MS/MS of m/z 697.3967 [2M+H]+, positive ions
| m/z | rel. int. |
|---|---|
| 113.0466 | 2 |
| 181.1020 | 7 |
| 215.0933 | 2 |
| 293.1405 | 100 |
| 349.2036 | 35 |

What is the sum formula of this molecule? C21H24N4O
Peak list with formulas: 349.2036 C21H25N4O+; 293.1405 C17H17N4O+; 181.1020 C14H13+
Assigned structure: CC(C)(C)n1cnc(C(=O)NCC(c2ccccc2)c2ccccc2)n1
Instrument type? Bruker timsTOF Pro 2
Collision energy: 40 eV
CCS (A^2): 288.9
